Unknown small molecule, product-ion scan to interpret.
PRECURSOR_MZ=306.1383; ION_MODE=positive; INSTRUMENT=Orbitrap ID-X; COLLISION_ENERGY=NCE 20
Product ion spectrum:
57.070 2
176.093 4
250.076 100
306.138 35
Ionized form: [M+H]+
Molecular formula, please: C14H19N5OS
Enter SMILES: Cc1cccc(-c2nc(NC(=O)CSC(C)(C)C)n[nH]2)n1
